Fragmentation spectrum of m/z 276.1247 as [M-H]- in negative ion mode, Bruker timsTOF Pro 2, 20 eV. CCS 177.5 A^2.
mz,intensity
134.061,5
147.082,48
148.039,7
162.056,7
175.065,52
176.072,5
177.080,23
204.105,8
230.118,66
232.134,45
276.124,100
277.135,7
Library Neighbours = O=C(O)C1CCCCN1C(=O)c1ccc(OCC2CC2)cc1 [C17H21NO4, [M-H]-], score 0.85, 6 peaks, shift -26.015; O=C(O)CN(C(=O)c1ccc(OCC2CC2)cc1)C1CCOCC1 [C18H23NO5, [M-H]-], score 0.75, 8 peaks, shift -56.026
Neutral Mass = 277.1314
Formula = C15H19NO4
Fragments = 232.134 C14H18NO2-; 230.118 C14H16NO2-; 177.080 C10H11NO2-; 175.065 C10H9NO2-; 147.082 C10H11O-
Groups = carboxylic acid; amide; benzene ring
Smiles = CC(C(=O)O)N(C)C(=O)c1ccc(OCC2CC2)cc1
